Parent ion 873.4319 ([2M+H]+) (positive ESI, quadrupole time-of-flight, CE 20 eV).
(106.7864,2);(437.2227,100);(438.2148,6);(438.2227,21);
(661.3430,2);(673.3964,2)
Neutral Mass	436.2144
Formula	C21H32N4O4S
